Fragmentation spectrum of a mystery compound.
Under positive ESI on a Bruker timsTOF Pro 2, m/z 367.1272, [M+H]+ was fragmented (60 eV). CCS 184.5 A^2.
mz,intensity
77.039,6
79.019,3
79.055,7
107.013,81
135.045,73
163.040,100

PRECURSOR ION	C18H18F3N2O3+
FRAGMENTS	163.040 C9H7O3+; 135.045 C8H7O2+; 107.013 C6H3O2+
FORMULA	C18H17F3N2O3
RDBE	10
SMILES	CN(C)c1ccc(C(F)(F)F)cc1NC(=O)c1ccc2c(c1)OCCO2
NAME	N-[2-(dimethylamino)-5-(trifluoromethyl)phenyl]-2,3-dihydro-1,4-benzodioxine-6-carboxamide
